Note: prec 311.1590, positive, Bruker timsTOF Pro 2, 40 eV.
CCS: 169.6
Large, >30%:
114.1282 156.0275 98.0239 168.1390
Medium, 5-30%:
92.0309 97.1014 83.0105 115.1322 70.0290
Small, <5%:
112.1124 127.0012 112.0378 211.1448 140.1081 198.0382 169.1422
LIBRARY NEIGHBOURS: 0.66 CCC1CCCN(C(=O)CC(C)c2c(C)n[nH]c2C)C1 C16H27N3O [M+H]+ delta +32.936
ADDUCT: [M+H]+
CANDIDATE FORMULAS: C14H25F2O3P (+2.5 ppm), C13H21F3N2O3 (+4.2 ppm), C12H23FN2O6 (-7.4 ppm), C16H18N6O (-8.0 ppm); 30 CHNOPSFCl formulas within 10 ppm
FORMULA: C13H21F3N2O3
FRAGMENTS: 156.0275 C4H5F3NO2+, 114.1282 C7H16N+, 98.0239 C4H4NO2+
GROUPS: amide, carbamate, piperidine, trifluoromethyl
SMILES: CC1CCCC(C)N1C(=O)CCNC(=O)OCC(F)(F)F
